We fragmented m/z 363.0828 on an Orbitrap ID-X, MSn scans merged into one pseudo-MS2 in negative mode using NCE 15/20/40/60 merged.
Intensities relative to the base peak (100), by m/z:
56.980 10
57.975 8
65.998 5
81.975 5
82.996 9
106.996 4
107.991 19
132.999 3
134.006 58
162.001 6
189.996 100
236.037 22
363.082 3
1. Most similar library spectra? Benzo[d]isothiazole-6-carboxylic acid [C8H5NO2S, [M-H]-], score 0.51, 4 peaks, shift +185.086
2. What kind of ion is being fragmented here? [M-H]-
3. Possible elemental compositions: C18H13FN6S (-1.6 ppm), C12H15ClF6N4 (+3.1 ppm), C17H20N2O3S2 (-4.0 ppm); 68 CHNOPSFCl formulas within 5 ppm
4. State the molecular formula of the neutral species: C17H20N2O3S2
5. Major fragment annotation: 189.996 C9H4NO2S-; 162.001 C8H4NOS-; 134.006 C7H4NS-; 106.996 C6H3S-; 82.996 C4H3S-; 81.975 C3NS-; 57.975 CNS-; 56.980 C2HS-
6. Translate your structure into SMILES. CCOC(=O)c1c(-c2ccco2)csc1NC(=S)NC1CCCC1
